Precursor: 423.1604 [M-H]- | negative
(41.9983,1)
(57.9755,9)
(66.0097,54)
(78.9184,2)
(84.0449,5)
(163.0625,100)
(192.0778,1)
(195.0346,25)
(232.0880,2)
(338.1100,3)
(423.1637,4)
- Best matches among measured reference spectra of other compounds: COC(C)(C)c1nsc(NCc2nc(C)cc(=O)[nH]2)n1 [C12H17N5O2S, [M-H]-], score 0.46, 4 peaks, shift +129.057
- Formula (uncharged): C21H24N6O2S
- Key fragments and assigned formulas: 195.0346 C7H7N4OS-, 84.0449 C4H6NO-
- Functional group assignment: amide; lactam; benzene ring; indole; pyrrolidine
- Enter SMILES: O=C(NCCc1c[nH]c2ccccc12)C1CCCN1c1nnc(N2CCCC2=O)s1
- Instrument: Orbitrap ID-X, MSn scans merged into one pseudo-MS2
- CE: NCE 20/30/40/60 merged
